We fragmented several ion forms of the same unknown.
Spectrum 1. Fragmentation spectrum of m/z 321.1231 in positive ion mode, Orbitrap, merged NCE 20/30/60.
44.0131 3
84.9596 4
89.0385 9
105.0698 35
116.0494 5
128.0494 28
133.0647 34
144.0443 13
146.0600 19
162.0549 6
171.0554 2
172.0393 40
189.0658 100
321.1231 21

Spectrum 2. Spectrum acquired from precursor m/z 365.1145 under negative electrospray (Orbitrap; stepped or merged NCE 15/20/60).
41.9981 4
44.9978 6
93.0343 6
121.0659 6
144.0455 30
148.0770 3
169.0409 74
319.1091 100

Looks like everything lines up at 320.1158 from 321.1231 as [M+H]+, 320.1163 from 365.1145 as [M+HCOO]- neutral.
Question: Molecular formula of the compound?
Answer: C19H16N2O3
Question: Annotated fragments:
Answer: from the [M+HCOO]- precursor, 319.1091 C19H15N2O3-, 169.0409 C10H5N2O-, 144.0455 C9H6NO-, 121.0659 C8H9O-, 93.0343 C6H5O-
Question: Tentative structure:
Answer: CC1Oc2ccccc2C1NC(=O)c1c[nH]c(=O)c2ccccc12
